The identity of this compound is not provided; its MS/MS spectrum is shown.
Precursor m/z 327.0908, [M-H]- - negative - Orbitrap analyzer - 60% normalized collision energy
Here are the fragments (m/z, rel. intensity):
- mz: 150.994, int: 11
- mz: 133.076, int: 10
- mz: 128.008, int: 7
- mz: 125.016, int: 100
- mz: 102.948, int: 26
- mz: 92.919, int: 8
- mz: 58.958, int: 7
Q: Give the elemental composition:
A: C18H17ClN2O2
Q: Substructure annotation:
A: amide; benzene ring; aryl chloride
Q: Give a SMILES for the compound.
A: CC(=O)N1CCc2ccc(NC(=O)Cc3ccc(Cl)cc3)cc21
